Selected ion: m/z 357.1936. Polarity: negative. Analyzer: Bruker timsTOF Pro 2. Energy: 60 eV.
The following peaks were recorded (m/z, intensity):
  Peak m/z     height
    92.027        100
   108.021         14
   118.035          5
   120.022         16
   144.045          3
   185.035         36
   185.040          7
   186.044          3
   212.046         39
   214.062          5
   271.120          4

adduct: [M-H]-
neutral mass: 358.2005
formula: C19H26N4O3
precursor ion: C19H25N4O3-
fragments: 271.120 C14H15N4O2-; 214.062 C11H8N3O2-; 212.046 C11H6N3O2-; 186.044 C10H6N2O2-; 185.035 C10H5N2O2-; 120.022 C5H2N3O-; 108.021 C4H2N3O-; 92.027 C4H2N3-
groups: amide; tertiary amine; benzene ring; pyrazole
smiles: CN(C)CCn1cc(NC(=O)c2ccc(OCC3CCCO3)cc2)cn1
